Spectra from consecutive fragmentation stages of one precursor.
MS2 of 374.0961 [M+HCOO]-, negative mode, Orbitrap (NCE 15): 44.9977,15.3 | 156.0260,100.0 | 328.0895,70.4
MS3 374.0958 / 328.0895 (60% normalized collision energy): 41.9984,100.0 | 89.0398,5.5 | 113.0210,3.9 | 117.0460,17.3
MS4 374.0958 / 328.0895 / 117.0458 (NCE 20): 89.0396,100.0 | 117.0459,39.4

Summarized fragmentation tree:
C18H14F2N3O4-, minus CH2O2 gives C17H12F2N3O2-, minus C10H7F2NO2 gives C7H5N2-
Suggest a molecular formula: C17H13F2N3O2
Canonical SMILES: O=C(NCCc1nnc(-c2ccccc2)o1)c1ccc(F)c(F)c1
